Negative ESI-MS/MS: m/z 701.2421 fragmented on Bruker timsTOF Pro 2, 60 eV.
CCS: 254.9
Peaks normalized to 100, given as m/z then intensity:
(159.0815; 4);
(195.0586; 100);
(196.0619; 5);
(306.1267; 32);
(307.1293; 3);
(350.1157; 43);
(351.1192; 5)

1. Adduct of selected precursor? [2M-H]-
2. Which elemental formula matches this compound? C18H22ClNO4
3. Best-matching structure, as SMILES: O=C(O)C1CCCN(C(=O)C2(c3ccc(Cl)cc3)CCOCC2)C1
